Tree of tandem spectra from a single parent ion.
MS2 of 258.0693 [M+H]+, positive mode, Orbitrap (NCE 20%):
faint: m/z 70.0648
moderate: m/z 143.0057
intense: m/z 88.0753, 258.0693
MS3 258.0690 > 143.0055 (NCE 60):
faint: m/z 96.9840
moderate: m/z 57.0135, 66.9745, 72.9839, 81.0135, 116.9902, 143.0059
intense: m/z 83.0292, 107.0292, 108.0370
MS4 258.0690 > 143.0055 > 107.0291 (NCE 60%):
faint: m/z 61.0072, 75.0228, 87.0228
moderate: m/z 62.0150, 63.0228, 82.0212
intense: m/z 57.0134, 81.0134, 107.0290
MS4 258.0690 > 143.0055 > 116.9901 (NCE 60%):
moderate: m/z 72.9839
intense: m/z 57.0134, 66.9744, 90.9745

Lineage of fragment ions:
C12H14ClFNO2+ -(C5H9NO2)-> C7H5ClF+ -(ClH)-> C7H4F+
C12H14ClFNO2+ -(C5H9NO2)-> C7H5ClF+ -(C2H2)-> C5H3ClF+
- Suggest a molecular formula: C12H13ClFNO2
- Elucidated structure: O=C(Cc1c(F)cccc1Cl)N1CC(CO)C1
